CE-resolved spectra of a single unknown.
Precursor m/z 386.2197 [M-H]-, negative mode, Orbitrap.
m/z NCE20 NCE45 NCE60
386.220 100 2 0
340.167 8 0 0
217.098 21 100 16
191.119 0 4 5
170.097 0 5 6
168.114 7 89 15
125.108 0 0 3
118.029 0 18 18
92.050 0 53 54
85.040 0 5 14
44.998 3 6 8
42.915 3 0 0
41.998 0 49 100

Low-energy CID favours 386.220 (C20H28N5O3-), whereas high-energy CID favours 41.998 (CNO-).
Q: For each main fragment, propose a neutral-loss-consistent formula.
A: 217.098 C12H13N2O2-; 168.114 C8H14N3O-; 118.029 C7H4NO-; 92.050 C6H6N-; 85.040 C3H5N2O-; 41.998 CNO-
Q: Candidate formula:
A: C20H29N5O3
Q: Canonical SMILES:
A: c1c(NC(=O)N2CCC(N3CCNC3=O)CC2)cccc1C(=O)NC(C)(C)C
